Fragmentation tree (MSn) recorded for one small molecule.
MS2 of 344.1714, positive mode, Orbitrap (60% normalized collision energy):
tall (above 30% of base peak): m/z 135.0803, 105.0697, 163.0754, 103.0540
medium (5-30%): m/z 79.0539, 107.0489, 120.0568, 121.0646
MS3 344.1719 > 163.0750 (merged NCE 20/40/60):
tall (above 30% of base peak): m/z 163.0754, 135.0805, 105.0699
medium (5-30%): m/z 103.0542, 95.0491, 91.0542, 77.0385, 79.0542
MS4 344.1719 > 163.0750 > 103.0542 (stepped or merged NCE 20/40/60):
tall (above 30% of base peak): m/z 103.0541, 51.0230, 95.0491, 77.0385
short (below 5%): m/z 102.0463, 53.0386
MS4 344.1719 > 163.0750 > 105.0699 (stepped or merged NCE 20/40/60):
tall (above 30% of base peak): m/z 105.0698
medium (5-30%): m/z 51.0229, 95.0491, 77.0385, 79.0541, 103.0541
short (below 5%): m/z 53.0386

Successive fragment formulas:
C17H22N5O3+ -(C7H11N5O)-> C10H11O2+ -(C2H4O2)-> C8H7+
C17H22N5O3+ -(C7H11N5O)-> C10H11O2+ -(C2H2O2)-> C8H9+
- Adduct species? [M+H]+
- what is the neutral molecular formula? C17H21N5O3
- What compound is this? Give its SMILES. COc1ccc2c(c1)C(n1cc(CN3CCNC(=O)C3)nn1)CCO2
